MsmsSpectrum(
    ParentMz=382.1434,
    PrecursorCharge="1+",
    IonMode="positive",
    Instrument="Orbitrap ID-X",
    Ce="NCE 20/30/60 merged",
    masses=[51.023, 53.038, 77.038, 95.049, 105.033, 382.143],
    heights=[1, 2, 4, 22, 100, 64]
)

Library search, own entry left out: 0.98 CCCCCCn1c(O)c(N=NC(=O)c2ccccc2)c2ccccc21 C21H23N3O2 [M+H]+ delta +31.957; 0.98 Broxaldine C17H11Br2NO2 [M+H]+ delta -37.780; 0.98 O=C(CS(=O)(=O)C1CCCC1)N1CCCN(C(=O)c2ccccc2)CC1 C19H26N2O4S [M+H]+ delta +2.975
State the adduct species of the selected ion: [M+H]+
Neutral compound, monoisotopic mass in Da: 381.1365
Formulas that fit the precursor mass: C25H19NO3 (-1.0 ppm), C20H20ClN5O (+1.3 ppm), C10H20F5N7OS (-2.4 ppm), C12H18F3N7O4 (-2.9 ppm), C18H16FN7O2 (+3.1 ppm); 57 CHNOPSFCl formulas within 5 ppm
What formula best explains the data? C25H19NO3
Groups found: ester, benzene ring, pyridine
Structure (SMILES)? n12c(=O)c(-c3ccccc3)c(OC(=O)c3ccccc3)c3cccc(c31)CCC2
